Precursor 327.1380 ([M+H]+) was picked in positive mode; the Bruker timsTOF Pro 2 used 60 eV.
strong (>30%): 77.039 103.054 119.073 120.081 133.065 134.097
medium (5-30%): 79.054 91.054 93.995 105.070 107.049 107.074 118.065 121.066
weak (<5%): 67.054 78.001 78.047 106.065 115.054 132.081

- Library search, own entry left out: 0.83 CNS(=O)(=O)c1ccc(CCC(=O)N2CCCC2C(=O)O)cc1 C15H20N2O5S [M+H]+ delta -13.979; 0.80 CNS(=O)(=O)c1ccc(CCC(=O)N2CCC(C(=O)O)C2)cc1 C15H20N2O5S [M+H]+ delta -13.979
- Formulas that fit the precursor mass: C15H22N2O4S (+2.1 ppm), C12H20F6O3 (-2.9 ppm), C16H15FN6O (+4.9 ppm), C12H18N6O5 (-9.6 ppm); 53 CHNOPSFCl formulas within 10 ppm
- Elemental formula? C15H22N2O4S
- Assign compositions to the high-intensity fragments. 134.097 C9H12N+; 120.081 C8H10N+; 119.073 C8H9N+
- What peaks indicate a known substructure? 91.054 = benzyl/tropylium; 77.039 = phenyl
- Inferred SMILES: CNS(=O)(=O)c1ccc(CCC(=O)NCC2CCOC2)cc1
